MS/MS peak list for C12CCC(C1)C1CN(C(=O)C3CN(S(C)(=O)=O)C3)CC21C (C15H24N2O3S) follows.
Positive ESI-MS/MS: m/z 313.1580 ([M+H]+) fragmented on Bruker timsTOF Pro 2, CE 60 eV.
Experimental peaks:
93.070:100[C7H9+] 206.155:98[C13H20NO+] 91.055:75[C7H7+] 164.144:60[C11H18N+] 77.039:59[C6H5+] 107.086:55[C8H11+] 79.055:51[C6H7+] 152.144:38[C10H18N+]
Ion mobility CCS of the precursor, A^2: 170.7
